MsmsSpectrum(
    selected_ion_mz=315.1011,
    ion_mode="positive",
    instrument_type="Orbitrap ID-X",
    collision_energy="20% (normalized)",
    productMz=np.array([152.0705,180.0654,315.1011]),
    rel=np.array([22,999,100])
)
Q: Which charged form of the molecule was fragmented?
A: [M+H]+
Q: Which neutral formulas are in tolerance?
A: C13H18N2O5S (+0.6 ppm), C11H20F2N2O2S2 (+1.3 ppm), C21H14O3 (-1.5 ppm), C12H16FN4O3P (-1.9 ppm); 31 CHNOPSFCl formulas within 5 ppm
Q: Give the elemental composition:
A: C13H18N2O5S
Q: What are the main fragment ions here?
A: 180.0654 C9H10NO3+
Q: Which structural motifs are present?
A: amide; sulfone; methoxy; pyridine
Q: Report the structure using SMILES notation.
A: COc1cn(CC(=O)NC2CCS(=O)(=O)C2)c(C)cc1=O
